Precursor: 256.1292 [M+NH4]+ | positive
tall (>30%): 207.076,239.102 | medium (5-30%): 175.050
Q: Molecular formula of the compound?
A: C11H14N2O4
Q: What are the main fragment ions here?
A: 239.102 C11H15N2O4+, 207.076 C10H11N2O3+, 175.050 C9H7N2O2+
Q: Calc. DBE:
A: 6
Q: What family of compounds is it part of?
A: Benzene and substituted derivatives
Q: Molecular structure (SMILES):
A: COC(=O)Nc1ccc(C)c(NC(=O)OC)c1
Q: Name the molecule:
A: Obtucarbamate A
Q: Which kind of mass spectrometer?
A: Orbitrap ID-X
Q: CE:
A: 15% (normalized)
